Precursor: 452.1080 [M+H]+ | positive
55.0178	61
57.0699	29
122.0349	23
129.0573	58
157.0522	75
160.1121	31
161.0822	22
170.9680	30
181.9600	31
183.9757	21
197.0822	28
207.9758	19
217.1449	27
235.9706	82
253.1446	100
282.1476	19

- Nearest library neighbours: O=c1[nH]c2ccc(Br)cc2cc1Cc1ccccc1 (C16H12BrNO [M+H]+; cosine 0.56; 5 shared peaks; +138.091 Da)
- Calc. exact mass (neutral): 451.1008
- Predicted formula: C22H22BrN5O
- Exercise: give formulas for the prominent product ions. 282.1476 C16H18N4O+, 253.1446 C15H17N4+, 197.0822 C11H9N4+, 183.9757 C7H7BrN+, 181.9600 C7H5BrN+, 170.9680 C6H6BrN+, 57.0699 C4H9+
- Any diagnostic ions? 57.0699 = butyl cation
- How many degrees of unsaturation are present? 14
- Proposed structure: CC(C)(C)c1ccc(-c2nc3nc(CNc4ccc(Br)cc4)cc(=O)n3[nH]2)cc1
- What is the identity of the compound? 5-{[(4-BROMOPHENYL)AMINO]METHYL}-2-(4-TERT-BUTYLPHENYL)-4H,7H-[1,2,4]TRIAZOLO[1,5-A]PYRIMIDIN-7-ONE
- MS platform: Orbitrap ID-X
- Collision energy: 60% (normalized)
